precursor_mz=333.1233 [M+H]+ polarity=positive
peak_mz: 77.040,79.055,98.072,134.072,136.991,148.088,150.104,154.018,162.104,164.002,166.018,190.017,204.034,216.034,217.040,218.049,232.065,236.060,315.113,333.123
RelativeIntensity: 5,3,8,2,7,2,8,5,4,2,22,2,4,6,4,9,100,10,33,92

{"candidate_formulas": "C15H17ClN6O (+2.4 ppm), C10H23ClFN4O3P (-6.1 ppm), C16H22ClFO4 (-9.2 ppm); 76 CHNOPSFCl formulas within 10 ppm", "formula": "C15H17ClN6O", "rdbe": "10", "smiles": "C1CCN(c2ncc(C#N)cc2Cl)CC1(O)Cc1nncn1C", "instrument": "Bruker timsTOF Pro 2", "collision_energy": "stepped 20/40/60 eV", "ccs": "174.7"}
